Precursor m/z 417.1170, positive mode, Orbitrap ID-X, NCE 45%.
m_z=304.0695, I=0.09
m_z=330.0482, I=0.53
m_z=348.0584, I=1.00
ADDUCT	[M+H]+
NEUTRAL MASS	416.1096
CANDIDATE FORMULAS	C20H15F3N4O3 (+0.2 ppm), C16H14F2N10S (+1.3 ppm), C12H22FN4O9P (-2.7 ppm); 116 CHNOPSFCl formulas within 5 ppm
FORMULA	C20H15F3N4O3
FRAGMENTS	348.0584 C19H8F2N3O2+, 330.0482 C16H7F3N3O2+, 304.0695 C15H9F3N3O+
NAME	Trovafloxacin
SMILES	N1(c2nc3c(cc2F)c(=O)c(C(=O)O)cn3-c2ccc(F)cc2F)CC2C(N)C2C1
